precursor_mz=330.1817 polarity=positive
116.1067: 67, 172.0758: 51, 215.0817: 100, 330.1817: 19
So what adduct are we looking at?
[M+H]+
What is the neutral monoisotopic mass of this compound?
329.1739
Which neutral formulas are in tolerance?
C13H26F3N3OS (-1.4 ppm), C18H23N3O3 (+1.5 ppm), C16H28NO4P (-3.6 ppm); 17 CHNOPSFCl formulas within 5 ppm
Q: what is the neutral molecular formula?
C18H23N3O3
Structure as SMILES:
CC1CN(C(=O)NC(C)c2ncc(-c3ccccc3)o2)CC(C)O1
Instrument:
Orbitrap ID-X
Which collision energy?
15% (normalized)
